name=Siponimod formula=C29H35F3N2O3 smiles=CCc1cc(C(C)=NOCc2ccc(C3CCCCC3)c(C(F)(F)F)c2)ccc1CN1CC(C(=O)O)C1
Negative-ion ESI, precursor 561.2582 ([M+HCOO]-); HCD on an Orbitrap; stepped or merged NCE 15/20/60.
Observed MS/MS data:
# mz, rel_int, annotation
171.0911, 43, 
227.1044, 74, 
515.2520, 100, C29H34F3N2O3-
